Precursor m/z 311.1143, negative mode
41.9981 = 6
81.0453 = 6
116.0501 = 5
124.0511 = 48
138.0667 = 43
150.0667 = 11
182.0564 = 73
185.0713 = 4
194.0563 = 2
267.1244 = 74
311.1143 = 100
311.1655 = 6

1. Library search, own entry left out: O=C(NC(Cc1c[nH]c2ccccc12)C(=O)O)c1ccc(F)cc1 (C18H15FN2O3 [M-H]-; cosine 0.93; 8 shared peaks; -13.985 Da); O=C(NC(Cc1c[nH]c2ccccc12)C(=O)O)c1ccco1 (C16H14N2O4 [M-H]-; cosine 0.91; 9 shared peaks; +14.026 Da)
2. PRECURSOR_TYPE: [M-H]-
3. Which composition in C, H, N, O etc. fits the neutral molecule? C16H16N4O3
4. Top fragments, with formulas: 267.1244 C15H15N4O-, 182.0564 C7H8N3O3-, 124.0511 C5H6N3O-
5. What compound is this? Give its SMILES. Cc1cc(C(=O)NC(Cc2c[nH]c3ccccc23)C(=O)O)n[nH]1
6. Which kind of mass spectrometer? Orbitrap ID-X
7. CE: NCE 20%
